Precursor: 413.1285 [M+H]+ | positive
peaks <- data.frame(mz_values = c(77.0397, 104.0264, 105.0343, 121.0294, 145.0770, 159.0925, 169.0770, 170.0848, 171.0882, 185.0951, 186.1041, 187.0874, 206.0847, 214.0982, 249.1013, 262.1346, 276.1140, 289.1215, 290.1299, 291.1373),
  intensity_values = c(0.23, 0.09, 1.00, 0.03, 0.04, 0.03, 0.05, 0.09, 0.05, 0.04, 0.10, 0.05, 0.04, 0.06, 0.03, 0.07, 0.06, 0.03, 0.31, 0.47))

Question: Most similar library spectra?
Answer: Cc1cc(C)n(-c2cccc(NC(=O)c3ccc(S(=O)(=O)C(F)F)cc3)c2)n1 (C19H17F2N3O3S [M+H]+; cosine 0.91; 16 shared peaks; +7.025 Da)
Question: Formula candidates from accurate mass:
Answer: C13H26F2O10S (-0.6 ppm), C20H20N4O4S (+1.7 ppm), C16H21F4N2O4P (+9.0 ppm); 207 CHNOPSFCl formulas within 10 ppm
Question: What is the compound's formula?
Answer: C20H20N4O4S
Question: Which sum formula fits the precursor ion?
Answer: C20H21N4O4S+
Question: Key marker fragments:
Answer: 105.0343 = benzoyl, 77.0397 = phenyl
Question: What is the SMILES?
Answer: Cc1cc(C)n(-c2cccc(NC(=O)c3ccc(S(=O)(=O)CC(N)=O)cc3)c2)n1
Question: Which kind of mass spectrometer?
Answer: Bruker timsTOF Pro 2
Question: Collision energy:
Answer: 60 eV
Question: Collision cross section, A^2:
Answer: 190.9
